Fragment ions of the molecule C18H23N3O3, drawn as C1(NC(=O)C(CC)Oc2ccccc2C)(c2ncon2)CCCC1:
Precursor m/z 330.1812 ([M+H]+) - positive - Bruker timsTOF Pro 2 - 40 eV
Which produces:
84.081:14.9[C5H10N+]  91.055:62.2[C7H7+]  93.071:6.9[C7H9+]  107.050:53.1[C7H7O+]  109.065:6.6[C7H9O+]  109.077:21.5[C6H9N2+]  121.065:100.0[C8H9O+]  137.072:11.6[C7H9N2O+]  149.097:71.6[C10H13O+]
